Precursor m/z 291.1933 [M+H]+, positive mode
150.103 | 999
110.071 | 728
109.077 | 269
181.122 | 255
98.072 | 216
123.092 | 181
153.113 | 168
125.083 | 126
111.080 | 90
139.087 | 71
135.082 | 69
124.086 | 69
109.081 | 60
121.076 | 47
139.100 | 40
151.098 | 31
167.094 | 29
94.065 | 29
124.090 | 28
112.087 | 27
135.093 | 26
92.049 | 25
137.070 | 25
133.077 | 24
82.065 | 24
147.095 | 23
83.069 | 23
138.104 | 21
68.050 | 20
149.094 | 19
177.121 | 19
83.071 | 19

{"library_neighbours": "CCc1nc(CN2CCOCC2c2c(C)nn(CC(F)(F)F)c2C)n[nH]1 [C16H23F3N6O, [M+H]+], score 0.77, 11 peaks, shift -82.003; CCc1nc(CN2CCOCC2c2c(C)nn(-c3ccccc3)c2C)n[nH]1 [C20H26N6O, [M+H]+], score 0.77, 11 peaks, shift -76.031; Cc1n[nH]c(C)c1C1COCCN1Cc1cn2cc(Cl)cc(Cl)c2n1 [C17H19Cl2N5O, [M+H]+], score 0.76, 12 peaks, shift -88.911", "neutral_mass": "290.1855", "candidate_formulas": "C16H25F3O (+0.9 ppm), C14H22N6O (+1.8 ppm), C11H23FN6O2 (-2.2 ppm); 13 CHNOPSFCl formulas within 10 ppm", "formula": "C14H22N6O", "groups": "tertiary amine; morpholine; pyrazole", "smiles": "CCc1nc(CN2CCOCC2c2c(C)n[nH]c2C)n[nH]1", "instrument": "Bruker timsTOF Pro 2", "collision_energy": "40 eV", "ccs": "168.9"}
